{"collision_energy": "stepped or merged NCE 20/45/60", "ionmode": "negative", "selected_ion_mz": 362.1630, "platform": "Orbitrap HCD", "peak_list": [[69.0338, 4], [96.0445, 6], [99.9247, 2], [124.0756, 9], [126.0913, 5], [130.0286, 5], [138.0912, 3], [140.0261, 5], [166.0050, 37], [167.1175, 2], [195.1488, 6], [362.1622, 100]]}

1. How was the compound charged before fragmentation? [M-H]-
2. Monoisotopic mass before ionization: 363.1714
3. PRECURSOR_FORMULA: C19H25ClN3O2-
4. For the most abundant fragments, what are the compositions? 195.1488 C11H19N2O-; 166.0050 C8H5ClNO-; 124.0756 C7H10NO-
5. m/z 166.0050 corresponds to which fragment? C8H5ClNO-
6. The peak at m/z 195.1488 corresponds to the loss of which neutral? C8H6ClNO
7. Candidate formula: C19H26ClN3O2
8. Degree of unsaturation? 8
9. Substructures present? amide; urea; benzene ring; piperidine; pyrrolidine; aryl chloride
10. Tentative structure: Cc1ccc(Cl)cc1NC(=O)N1CCC(CC(=O)N2CCCC2)CC1
11. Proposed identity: N-(5-CHLORO-2-METHYLPHENYL)-4-[2-OXO-2-(PYRROLIDIN-1-YL)ETHYL]PIPERIDINE-1-CARBOXAMIDE
